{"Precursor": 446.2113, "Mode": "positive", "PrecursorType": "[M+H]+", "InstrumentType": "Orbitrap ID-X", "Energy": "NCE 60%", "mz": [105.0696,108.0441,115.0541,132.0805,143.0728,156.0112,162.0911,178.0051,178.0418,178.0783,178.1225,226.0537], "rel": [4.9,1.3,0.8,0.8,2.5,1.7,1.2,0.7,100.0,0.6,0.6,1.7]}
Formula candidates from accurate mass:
C23H31N3O4S (+1.1 ppm), C22H33ClFNO5 (+2.0 ppm), C18H26F3N7O3 (-2.0 ppm), C13H29F6N7OS (-4.1 ppm); 70 CHNOPSFCl formulas within 5 ppm
What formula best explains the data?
C23H31N3O4S
Assign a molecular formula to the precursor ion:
C23H32N3O4S+
